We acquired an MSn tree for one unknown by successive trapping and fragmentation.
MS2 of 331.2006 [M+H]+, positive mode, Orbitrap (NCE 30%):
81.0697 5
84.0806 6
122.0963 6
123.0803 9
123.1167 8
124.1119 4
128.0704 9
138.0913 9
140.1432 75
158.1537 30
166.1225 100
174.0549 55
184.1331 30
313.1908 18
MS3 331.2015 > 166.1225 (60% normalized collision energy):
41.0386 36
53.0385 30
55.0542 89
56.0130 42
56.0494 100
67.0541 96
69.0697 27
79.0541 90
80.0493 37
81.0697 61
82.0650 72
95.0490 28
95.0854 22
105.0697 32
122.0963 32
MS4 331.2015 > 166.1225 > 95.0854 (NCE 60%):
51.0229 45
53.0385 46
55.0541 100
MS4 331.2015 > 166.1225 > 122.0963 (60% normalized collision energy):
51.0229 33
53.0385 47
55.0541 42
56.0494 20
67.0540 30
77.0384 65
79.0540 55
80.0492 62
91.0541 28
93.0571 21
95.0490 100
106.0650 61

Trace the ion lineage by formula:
C19H27N2O3+ -(C9H11NO2)-> C10H16NO+ -(C3H5NO)-> C7H11+
C19H27N2O3+ -(C9H11NO2)-> C10H16NO+ -(C2H4O)-> C8H12N+
Formula: C19H26N2O3
Smiles: c1(C(=O)N2CCC(CC(C)(C)O)CC2)cc2cc(OC)ccc2[nH]1
